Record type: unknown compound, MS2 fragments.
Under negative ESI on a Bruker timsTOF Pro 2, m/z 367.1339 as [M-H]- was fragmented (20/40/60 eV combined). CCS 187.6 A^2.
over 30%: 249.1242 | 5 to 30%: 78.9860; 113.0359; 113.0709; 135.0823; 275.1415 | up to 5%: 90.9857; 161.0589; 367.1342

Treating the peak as [M-H]- leaves a neutral of 367.1339 + 1.0073 = 368.1412 Da.
Formula: C17H24N2O5S, +1.6 ppm, RDBE 7 (one of 99 candidates at 10 ppm).
Fragment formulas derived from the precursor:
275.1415 C15H19N2O3-, loss of C2H4O2S
249.1242 C13H17N2O3-, loss of C4H6O2S
135.0823 C9H11O-, loss of C8H12N2O4S
113.0709 C5H9N2O-, loss of C12H14O4S
113.0359 C4H5N2O2-, loss of C13H18O3S
78.9860 CH3O2S-, loss of C16H20N2O3
Annotated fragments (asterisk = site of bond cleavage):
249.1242 *N(*)C(=O)C(C)NC(=O)Cc1ccc(C)c(OC)c1
135.0823 *Cc1ccc(C)c(OC)c1
Thus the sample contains N-[1-(1,1-dioxo-1lambda6-thiomorpholin-4-yl)-1-oxopropan-2-yl]-2-(3-methoxy-4-methylphenyl)acetamide (C17H24N2O5S), drawn as COc1cc(CC(=O)NC(C)C(=O)N2CCS(=O)(=O)CC2)ccc1C.
